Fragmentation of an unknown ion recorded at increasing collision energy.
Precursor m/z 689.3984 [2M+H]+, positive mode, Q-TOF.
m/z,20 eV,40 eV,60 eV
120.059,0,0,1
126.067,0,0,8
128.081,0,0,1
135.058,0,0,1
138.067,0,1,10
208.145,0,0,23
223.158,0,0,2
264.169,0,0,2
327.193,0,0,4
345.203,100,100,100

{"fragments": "345.203 C17H25N6O2+; 208.145 C11H18N3O+", "formula": "C17H24N6O2", "smiles": "Cc1cc(C(=O)NC2CCCCC2Cc2nn(C)c(=O)n2C)cnn1"}
